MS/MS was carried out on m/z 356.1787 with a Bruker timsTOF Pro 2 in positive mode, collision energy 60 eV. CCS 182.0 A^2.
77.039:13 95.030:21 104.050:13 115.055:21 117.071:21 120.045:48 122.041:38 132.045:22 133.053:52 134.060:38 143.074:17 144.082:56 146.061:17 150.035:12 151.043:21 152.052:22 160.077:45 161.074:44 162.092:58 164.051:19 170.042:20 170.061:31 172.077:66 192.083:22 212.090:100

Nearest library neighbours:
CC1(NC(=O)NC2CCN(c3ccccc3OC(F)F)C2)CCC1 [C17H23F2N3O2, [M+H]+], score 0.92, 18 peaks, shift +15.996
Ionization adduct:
[M+H]+
State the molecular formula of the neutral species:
C17H23F2N3O3
MS2 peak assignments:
212.090 C11H12F2NO+; 134.060 C8H8NO+; 122.041 C7H5FN+
Informative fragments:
77.039 = phenyl
Candidate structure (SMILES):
O=C(NC1CCOCC1)NC1CCN(c2ccccc2OC(F)F)C1
